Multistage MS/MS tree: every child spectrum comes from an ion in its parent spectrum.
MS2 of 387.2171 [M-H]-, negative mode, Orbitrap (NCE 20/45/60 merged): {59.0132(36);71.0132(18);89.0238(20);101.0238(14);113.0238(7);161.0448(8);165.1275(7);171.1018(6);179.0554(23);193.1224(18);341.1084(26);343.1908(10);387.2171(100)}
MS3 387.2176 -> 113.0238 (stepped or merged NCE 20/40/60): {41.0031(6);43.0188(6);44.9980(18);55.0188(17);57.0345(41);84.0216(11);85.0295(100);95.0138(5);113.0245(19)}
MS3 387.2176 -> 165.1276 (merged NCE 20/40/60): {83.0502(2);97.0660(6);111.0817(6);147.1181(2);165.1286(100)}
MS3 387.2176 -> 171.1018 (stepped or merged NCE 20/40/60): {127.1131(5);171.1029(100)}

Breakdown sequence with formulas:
C23H31O5- -(C12H14O4)-> C11H17O-
C23H31O5- -(C14H16O2)-> C9H15O3-
{"formula": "C23H32O5", "smiles": "C(Cc1ccccc1)C(O)C=CC1C(O)CC(O)C1CC=CCCCC(=O)O", "name": "Bimatoprost Acid"}
